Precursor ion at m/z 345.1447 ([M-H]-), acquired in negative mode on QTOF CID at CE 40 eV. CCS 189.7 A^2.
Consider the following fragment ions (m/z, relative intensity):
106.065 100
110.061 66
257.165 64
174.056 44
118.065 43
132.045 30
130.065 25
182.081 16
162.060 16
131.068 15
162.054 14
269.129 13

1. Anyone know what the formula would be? C18H22N2O5
2. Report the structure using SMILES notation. COCCC1(C(=O)NC2CCc3cc(C(=O)O)ccc3NC2=O)CC1
3. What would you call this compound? 3-[1-(2-methoxyethyl)cyclopropaneamido]-2-oxo-2,3,4,5-tetrahydro-1H-1-benzazepine-7-carboxylic acid
